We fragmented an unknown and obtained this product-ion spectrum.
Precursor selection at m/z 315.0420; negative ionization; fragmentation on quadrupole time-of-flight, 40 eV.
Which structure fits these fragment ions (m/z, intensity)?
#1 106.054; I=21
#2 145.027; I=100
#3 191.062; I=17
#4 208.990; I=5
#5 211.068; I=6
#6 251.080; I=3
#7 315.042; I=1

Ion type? [M-H]-
Mass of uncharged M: 316.0493
State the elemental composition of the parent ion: C13H10F3N2O2S-
Which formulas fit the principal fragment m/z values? 208.990 C7H4F3O2S-; 145.027 C7H4F3-; 106.054 C6H6N2-
Determine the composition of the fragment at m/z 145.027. C7H4F3-
Interpret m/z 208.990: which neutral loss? C6H6N2
What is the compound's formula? C13H11F3N2O2S
Unsaturation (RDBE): 8
Detected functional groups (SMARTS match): aniline nitrogen; sulfonamide; benzene ring; pyridine; trifluoromethyl
Translate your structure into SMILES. Cc1ccncc1NS(=O)(=O)c1ccccc1C(F)(F)F
Compound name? N-(4-methylpyridin-3-yl)-2-(trifluoromethyl)benzene-1-sulfonamide
